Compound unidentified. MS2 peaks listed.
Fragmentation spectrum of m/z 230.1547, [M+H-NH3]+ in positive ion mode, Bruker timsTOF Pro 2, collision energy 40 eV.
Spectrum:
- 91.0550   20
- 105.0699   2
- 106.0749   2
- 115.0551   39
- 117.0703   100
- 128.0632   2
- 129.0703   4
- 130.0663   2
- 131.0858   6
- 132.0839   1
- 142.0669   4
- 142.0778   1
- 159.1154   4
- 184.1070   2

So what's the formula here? C15H22N2O. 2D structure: CCCC1c2ccccc2CCN1C(=O)CCN.
